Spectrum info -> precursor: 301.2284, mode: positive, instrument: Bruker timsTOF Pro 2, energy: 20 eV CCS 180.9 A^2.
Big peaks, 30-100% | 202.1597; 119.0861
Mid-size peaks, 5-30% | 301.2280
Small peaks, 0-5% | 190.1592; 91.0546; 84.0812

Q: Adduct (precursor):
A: [M+H]+
Q: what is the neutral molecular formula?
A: C19H28N2O
Q: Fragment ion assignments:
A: 202.1597 C14H20N+, 119.0861 C9H11+
Q: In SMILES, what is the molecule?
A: Cc1cccc(CNC2(C(=O)NCC3CC3)CCCC2)c1C
